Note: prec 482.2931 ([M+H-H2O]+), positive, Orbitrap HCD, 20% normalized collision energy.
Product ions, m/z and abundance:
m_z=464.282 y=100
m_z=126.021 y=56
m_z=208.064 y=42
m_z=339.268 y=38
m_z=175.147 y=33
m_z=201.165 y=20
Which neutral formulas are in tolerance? C26H45NO6S (-0.7 ppm), C24H43Cl2N7 (+1.4 ppm), C24H45ClF3N3S (-2.2 ppm), C22H47ClN3O5P (+4.4 ppm), C23H44ClF2N3O4 (-4.9 ppm); 52 CHNOPSFCl formulas within 5 ppm
Proposed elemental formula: C26H45NO6S
The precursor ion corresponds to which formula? C26H44NO5S+
Major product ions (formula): 464.282 C26H42NO4S+, 208.064 C7H14NO4S+, 126.021 C2H8NO3S+
double_bond_equivalents: 5
Which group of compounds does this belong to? Lipids and lipid-like molecules > Steroids and steroid derivatives > Bile acids, alcohols and derivatives
SMILES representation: CC(CCC(=O)NCCS(=O)(=O)O)C1CCC2C3C(O)CC4CC(O)CCC4(C)C3CCC12C
Reported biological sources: Homo sapiens
